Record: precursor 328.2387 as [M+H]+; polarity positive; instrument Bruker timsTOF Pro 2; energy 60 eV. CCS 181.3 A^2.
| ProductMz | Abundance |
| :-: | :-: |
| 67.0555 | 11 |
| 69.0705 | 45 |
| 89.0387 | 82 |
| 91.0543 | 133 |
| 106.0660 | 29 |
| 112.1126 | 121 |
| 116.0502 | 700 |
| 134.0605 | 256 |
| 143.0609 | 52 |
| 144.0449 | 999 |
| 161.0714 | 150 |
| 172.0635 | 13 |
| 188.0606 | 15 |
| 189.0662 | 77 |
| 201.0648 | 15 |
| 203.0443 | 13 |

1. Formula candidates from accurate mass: C12H31ClFN7 (+0.2 ppm), C20H29N3O (+1.1 ppm), C10H30FN9S (-4.5 ppm), C13H26FN9 (+5.8 ppm); 12 CHNOPSFCl formulas within 10 ppm
2. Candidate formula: C20H29N3O
3. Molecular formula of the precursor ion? C20H30N3O+
4. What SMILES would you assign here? C(#N)Cc1cccc(C(=O)NC(C)(C)CCN2CCCCCC2)c1
